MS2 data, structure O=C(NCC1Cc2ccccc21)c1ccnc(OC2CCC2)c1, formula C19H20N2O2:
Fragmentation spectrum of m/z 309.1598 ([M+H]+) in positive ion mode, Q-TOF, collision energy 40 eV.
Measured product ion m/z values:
m/z (Th) | int
94.029 | 46
95.037 | 31
117.071 | 29
122.024 | 100
141.070 | 16
170.097 | 18
210.093 | 20
227.119 | 19
Collision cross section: 175.8
